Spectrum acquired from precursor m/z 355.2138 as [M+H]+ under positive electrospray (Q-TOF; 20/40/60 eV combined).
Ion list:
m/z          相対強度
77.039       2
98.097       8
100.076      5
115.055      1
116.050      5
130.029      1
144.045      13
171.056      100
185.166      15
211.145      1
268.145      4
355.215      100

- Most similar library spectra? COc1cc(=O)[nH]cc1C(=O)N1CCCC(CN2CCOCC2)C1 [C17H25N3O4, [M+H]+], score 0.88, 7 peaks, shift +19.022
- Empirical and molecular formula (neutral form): C20H26N4O2
- Substructure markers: 100.076 = methylene-morpholinium
- Identity: 4-{[1-(3-phenyl-1H-pyrazole-4-carbonyl)piperidin-3-yl]methyl}morpholine
- Any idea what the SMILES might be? O=C(c1c[nH]nc1-c1ccccc1)N1CCCC(CN2CCOCC2)C1
